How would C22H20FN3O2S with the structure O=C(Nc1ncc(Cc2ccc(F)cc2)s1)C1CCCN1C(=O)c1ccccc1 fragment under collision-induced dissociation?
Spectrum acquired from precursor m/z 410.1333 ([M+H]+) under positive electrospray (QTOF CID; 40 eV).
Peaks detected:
high [30-100%]: 105.0340 [C7H5O+] | mid [5-30%]: 174.0920, 202.0868 [C12H12NO2+] | low [0-5%]: 77.0391 [C6H5+]
